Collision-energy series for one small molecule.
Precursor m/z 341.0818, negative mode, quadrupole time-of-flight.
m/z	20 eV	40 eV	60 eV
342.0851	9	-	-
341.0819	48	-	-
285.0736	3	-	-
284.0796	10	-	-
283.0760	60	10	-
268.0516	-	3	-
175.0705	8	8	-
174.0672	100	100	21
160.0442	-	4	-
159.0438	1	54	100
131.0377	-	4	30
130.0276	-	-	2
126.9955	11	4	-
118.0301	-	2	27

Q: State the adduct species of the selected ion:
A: [M-H]-
Q: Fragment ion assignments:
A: 283.0760 C15H12ClN4-; 174.0672 C9H8N3O-; 118.0301 C7H4NO-
Q: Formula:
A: C17H15ClN4O2
Q: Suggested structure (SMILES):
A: Cn1ncnc1-c1ccc(OCC(=O)Nc2cccc(Cl)c2)cc1
Q: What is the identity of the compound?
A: N-(3-chlorophenyl)-2-[4-(1-methyl-1H-1,2,4-triazol-5-yl)phenoxy]acetamide
